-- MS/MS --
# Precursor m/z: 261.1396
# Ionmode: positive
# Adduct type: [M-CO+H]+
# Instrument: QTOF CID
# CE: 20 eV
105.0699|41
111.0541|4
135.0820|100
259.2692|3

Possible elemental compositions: C16H17FN2O2 (-0.6 ppm), C17H21O2P (-2.4 ppm), C19H16N2O (+3.4 ppm), C13H18F2N2O3 (-4.5 ppm); 27 CHNOPSFCl formulas within 10 ppm. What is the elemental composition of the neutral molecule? C16H17FN2O2. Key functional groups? amide; benzene ring; pyridine; aryl fluoride. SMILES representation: Cc1ccc(OCC(=O)N(C)c2ncccc2F)c(C)c1. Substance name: 2-(2,4-dimethylphenoxy)-N-(3-fluoropyridin-2-yl)-N-methylacetamide.
